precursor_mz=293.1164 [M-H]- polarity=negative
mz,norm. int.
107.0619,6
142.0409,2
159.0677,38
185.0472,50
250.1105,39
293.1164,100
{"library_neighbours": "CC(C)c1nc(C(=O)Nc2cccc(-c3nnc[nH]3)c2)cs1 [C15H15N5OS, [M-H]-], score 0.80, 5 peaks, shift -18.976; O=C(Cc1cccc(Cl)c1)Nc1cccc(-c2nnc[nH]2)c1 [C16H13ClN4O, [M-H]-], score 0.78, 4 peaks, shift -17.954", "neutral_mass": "294.1229", "formula": "C15H14N6O", "smiles": "O=C(Nc1cccc(-c2nnc[nH]2)c1)c1n[nH]c2c1CCC2", "instrument": "Bruker timsTOF Pro 2", "collision_energy": "20/40/60 eV combined", "ccs": "172.8"}
